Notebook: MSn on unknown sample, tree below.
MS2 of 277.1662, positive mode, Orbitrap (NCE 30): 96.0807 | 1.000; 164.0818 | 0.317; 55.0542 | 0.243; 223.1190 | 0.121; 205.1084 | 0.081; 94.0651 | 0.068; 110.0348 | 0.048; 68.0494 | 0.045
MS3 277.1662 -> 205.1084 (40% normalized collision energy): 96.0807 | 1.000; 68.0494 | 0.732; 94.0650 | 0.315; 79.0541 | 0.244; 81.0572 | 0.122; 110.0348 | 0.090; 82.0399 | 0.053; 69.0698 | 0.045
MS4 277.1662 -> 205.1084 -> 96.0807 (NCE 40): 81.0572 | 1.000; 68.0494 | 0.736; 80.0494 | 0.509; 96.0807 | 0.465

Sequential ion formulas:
C14H21N4O2+ -(C4H8O)-> C10H13N4O+ -(C4H3N3O)-> C6H10N+
Q: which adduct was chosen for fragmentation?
[M+H]+
Molecular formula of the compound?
C14H20N4O2
Putative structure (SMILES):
O=C(Nc1cnn(CC2CC2)c1)N1CC(O)C2(CC2)C1
